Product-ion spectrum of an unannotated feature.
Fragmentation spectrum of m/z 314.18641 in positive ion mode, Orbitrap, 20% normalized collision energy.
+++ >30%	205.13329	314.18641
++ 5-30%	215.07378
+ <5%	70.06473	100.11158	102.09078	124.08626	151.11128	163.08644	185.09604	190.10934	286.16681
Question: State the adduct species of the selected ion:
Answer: [M+H]+
Question: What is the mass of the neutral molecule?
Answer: 313.1790
Question: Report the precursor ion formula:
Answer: C18H24N3O2+
Question: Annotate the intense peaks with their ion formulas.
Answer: 205.13329 C12H17N2O+
Question: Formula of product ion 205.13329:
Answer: C12H17N2O+
Question: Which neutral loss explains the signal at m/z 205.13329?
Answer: C6H7NO
Question: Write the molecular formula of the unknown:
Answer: C18H23N3O2
Question: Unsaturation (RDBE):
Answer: 9
Question: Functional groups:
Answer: methoxy; tertiary amine; aniline nitrogen; benzene ring; piperazine
Question: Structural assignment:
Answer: COc1ccccc1N1CCN(Cc2cc(C3CC3)on2)CC1
